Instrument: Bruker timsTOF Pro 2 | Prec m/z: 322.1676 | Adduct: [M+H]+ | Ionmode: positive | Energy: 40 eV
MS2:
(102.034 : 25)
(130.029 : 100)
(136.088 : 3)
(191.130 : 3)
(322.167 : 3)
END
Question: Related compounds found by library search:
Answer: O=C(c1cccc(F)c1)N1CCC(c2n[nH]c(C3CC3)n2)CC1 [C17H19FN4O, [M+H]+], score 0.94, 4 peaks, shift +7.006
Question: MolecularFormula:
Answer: C18H19N5O
Question: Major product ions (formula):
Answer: 191.130 C10H15N4+, 130.029 C8H4NO+, 102.034 C7H4N+
Question: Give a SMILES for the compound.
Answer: c1cc(C#N)ccc1C(=O)N1CCC(c2n[nH]c(C3CC3)n2)CC1
Question: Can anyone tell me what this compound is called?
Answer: 4-[4-(5-cyclopropyl-1H-1,2,4-triazol-3-yl)piperidine-1-carbonyl]benzonitrile
